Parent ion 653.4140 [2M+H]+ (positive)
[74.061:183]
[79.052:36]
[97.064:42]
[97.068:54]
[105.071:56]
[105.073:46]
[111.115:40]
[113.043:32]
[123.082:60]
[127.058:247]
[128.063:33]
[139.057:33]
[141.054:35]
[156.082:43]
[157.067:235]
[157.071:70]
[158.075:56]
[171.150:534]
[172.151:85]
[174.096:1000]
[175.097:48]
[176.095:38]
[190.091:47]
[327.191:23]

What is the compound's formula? C17H30N2O2S. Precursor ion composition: C34H61N4O4S2+. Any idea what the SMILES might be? O=C(NC1CCCCCCC1)NC1CCOC2(CCSC2)C1. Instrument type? Bruker timsTOF Pro 2. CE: 60 eV. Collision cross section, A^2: 268.6.
